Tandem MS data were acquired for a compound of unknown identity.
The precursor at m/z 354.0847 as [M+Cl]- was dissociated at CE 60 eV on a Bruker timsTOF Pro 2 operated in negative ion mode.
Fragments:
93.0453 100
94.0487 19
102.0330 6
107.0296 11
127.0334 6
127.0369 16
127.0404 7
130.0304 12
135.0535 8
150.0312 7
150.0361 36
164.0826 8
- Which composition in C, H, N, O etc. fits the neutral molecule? C16H15F2N3O2
- In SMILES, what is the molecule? O=C(Cc1c(F)cccc1F)NCCC(=O)Nc1ccncc1
